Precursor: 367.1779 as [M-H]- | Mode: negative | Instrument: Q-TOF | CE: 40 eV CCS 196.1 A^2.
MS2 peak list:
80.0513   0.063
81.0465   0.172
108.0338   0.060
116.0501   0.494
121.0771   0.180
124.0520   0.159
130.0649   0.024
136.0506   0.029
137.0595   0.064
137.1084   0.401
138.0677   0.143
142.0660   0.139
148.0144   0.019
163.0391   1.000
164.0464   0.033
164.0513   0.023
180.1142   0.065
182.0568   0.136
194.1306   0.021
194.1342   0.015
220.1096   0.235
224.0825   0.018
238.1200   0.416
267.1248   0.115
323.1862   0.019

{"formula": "C20H24N4O3", "smiles": "Cc1cc(C(=O)NC(Cc2c[nH]c3ccccc23)C(=O)O)nn1C(C)(C)C"}
